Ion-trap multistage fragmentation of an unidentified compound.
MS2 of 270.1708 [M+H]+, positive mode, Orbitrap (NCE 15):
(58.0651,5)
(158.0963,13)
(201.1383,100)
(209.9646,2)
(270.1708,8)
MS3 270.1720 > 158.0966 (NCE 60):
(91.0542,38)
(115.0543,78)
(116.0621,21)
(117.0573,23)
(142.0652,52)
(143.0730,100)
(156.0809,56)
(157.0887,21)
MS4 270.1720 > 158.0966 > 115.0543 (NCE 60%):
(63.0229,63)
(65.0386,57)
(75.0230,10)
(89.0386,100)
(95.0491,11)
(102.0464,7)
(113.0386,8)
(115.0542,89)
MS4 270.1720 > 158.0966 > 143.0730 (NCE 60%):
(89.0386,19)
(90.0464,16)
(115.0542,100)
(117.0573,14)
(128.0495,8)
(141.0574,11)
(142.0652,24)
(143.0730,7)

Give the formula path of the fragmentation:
C15H20N5+ -(C4H8N4)-> C11H12N+ -(C2H5N)-> C9H7+
C15H20N5+ -(C4H8N4)-> C11H12N+ -(CH3)-> C10H9N+
State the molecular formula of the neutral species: C15H19N5. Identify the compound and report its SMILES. CN(C)CCc1c[nH]c2ccc(Cn3cncn3)cc12. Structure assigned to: rizatriptan.
